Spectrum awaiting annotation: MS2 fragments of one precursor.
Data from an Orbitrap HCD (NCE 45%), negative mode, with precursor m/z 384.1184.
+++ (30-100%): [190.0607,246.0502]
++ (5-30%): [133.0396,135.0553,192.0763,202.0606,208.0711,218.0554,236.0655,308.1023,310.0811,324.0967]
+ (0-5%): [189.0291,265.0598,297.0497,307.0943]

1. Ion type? [M-H]-
2. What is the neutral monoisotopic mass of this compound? 385.1274
3. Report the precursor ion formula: C19H18N3O6-
4. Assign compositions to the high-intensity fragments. 246.0502 C11H8N3O4-, 202.0606 C10H8N3O2-, 190.0607 C9H8N3O2-
5. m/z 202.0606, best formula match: C10H8N3O2-
6. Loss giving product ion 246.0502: C8H10O2
7. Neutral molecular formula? C19H19N3O6
8. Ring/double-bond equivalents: 12
9. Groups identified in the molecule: lactone; methoxy; aniline nitrogen; benzene ring; pyrimidine
10. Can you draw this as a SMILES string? COc1cccc(C2C3=C(COC3=O)Nc3c2c(=O)n(C)c(=O)n3C)c1OC
